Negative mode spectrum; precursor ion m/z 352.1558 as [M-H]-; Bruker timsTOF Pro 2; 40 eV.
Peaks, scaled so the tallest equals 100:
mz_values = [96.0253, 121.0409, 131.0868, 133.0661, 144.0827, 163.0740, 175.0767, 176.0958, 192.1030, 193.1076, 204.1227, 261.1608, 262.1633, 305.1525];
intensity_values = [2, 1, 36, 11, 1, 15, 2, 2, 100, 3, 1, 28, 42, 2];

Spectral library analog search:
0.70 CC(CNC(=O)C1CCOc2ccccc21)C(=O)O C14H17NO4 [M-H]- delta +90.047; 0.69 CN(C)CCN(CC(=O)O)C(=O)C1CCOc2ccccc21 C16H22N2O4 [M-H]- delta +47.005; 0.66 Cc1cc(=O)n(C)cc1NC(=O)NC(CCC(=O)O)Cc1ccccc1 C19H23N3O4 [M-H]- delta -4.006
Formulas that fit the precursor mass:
C21H23NO4 (+1.0 ppm), C11H22ClF2N9 (-6.8 ppm), C18H27NO4S (-8.5 ppm); 49 CHNOPSFCl formulas within 10 ppm
Elemental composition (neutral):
C21H23NO4
Annotated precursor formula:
C21H22NO4-
Fragment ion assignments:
192.1030 C11H14NO2-; 133.0661 C9H9O-; 131.0868 C10H11-
Enter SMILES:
Cc1cccc(CC(CNC(=O)C2CCOc3ccccc32)C(=O)O)c1
Proper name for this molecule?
3-[(3,4-dihydro-2H-1-benzopyran-4-yl)formamido]-2-[(3-methylphenyl)methyl]propanoic acid
